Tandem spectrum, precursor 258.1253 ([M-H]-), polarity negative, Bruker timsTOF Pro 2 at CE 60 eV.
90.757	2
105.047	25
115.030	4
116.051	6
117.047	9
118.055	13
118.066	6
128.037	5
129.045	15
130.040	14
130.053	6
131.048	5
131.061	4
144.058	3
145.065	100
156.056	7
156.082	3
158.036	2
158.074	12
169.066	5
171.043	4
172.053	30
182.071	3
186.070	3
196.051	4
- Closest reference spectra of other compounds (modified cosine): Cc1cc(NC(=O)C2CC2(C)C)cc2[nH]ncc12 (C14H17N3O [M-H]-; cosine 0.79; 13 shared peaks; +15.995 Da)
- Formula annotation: C14H17N3O2
- Annotate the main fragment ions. 172.053 C9H6N3O-; 130.040 C7H4N3-; 129.045 C8H5N2-
- Structure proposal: Cc1cc(NC(=O)CC2CCOC2)cc2[nH]ncc12
